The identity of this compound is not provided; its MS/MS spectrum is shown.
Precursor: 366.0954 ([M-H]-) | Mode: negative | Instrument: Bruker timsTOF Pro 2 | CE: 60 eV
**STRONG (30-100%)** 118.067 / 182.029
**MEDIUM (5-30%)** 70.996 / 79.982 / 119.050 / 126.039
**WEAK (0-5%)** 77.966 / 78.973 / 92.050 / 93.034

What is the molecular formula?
C16H21N3O3S2
In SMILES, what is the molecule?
CCc1nc(C)c(C(=O)N(C)C(C)c2ccc(S(N)(=O)=O)cc2)s1
